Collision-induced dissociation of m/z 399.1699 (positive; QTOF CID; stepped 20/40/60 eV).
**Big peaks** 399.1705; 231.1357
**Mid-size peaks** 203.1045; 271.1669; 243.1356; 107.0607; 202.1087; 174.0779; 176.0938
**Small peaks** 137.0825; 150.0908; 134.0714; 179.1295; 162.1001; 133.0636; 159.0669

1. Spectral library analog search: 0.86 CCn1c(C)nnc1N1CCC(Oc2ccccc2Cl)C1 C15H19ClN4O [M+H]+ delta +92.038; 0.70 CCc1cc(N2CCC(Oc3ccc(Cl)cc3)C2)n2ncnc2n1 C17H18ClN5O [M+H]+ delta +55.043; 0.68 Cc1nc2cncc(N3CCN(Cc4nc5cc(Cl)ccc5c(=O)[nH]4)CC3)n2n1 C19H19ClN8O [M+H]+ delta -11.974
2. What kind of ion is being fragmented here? [M+H]+
3. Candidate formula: C20H23ClN6O
4. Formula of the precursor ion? C20H24ClN6O+
5. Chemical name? 5-(2-{5-[3-(2-chlorophenoxy)pyrrolidin-1-yl]-4-ethyl-4H-1,2,4-triazol-3-yl}ethyl)pyrimidine
6. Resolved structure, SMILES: CCn1c(CCc2cncnc2)nnc1N1CCC(Oc2ccccc2Cl)C1
